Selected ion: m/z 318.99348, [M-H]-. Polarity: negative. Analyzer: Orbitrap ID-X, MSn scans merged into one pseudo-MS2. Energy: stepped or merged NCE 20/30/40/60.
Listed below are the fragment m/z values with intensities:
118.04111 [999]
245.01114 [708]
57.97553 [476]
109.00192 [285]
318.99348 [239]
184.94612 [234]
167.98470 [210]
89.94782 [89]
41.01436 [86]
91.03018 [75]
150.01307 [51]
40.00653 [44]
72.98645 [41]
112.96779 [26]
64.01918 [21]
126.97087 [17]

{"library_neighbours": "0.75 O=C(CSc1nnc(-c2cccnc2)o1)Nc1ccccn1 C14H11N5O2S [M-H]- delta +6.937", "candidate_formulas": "C6H8Cl2F2N6O3 (+1.4 ppm), C10H7F3N4OS2 (-1.8 ppm), C10H13ClF3O2PS (-2.2 ppm), C17H5ClF4 (-2.6 ppm), C11H13Cl2F3OS (-2.7 ppm); 46 CHNOPSFCl formulas within 5 ppm", "formula": "C10H7F3N4OS2", "fragments": "167.98470 C3HF3N3S-; 57.97553 CNS-", "smiles": "O=C(CSc1ccccn1)Nc1nnc(C(F)(F)F)s1"}
